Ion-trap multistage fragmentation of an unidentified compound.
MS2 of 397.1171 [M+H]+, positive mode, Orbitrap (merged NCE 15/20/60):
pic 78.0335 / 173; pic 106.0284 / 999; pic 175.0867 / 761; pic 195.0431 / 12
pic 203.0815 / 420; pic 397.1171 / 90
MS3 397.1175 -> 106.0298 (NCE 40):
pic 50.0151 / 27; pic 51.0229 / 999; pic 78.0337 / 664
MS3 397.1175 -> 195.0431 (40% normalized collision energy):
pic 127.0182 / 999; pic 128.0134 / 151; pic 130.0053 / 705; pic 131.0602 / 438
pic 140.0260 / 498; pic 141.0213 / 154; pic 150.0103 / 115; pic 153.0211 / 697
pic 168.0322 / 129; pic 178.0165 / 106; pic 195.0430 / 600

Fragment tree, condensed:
C19H18ClN6O2+ -(C11H10N2O2)-> C8H8ClN4+
Formula: C19H17ClN6O2
Smiles: O=C(Nc1ccn(-c2ncccc2Cl)n1)C1CCCN1C(=O)c1ccncc1
